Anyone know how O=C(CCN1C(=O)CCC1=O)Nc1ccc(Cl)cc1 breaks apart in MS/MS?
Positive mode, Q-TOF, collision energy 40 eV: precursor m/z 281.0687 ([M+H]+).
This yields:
mz | 72.0436 | 84.0444 | 112.0405 | 126.0561 | 127.0509 | 127.0553 | 128.0271 | 128.0486 | 154.0050 | 154.0499 | 155.0573 | 156.0404 | 164.0264 | 164.0315 | 166.0189 | 178.9994 | 180.0774
INTENSITY | 3 | 24 | 25 | 100 | 5 | 7 | 20 | 4 | 4 | 64 | 9 | 4 | 24 | 8 | 3 | 3 | 5
assignment | C3H6NO+ | C4H6NO+ | C5H6NO2+ | C6H8NO2+ | C5H7N2O2+ | - | C6H7ClN+ | C9H6N+ | C7H5ClNO+ | C7H8NO3+ | - | - | C9H7ClN+ | - | C9H7ClO+ | - | -
